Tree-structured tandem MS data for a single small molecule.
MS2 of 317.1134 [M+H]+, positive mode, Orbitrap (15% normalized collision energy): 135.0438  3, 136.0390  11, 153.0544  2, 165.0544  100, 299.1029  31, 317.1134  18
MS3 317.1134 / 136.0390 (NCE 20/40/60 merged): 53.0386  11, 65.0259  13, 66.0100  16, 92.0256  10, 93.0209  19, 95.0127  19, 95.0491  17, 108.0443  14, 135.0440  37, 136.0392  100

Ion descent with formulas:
C16H17N2O5+, minus C9H11NO3 gives C7H6NO2+
1. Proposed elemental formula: C16H16N2O5
2. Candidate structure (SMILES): COc1ccc(C(=O)NCc2ccc(OC)c(C(=O)O)c2)cn1
